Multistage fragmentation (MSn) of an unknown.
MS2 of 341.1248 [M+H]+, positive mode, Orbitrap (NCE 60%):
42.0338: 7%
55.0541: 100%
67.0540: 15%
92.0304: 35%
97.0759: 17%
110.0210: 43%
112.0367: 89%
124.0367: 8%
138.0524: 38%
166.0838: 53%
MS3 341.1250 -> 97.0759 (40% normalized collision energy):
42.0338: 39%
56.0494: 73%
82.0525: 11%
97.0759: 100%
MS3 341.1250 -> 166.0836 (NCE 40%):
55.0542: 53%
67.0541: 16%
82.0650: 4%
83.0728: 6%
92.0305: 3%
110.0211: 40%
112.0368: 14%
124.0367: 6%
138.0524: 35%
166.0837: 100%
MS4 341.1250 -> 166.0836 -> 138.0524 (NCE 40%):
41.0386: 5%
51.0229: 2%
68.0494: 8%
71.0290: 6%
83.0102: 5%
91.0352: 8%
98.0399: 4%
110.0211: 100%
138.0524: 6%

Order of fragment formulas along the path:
C12H20F3N4O2S+ -(C7H11F3N2O2S)-> C5H9N2+
C12H20F3N4O2S+ -(C5H9N3O2S)-> C7H11F3N+ -(C2H4)-> C5H7F3N+
Formula: C12H19F3N4O2S
Smiles: Cc1cnn(C)c1S(=O)(=O)NC1CCN(CC(F)(F)F)CC1
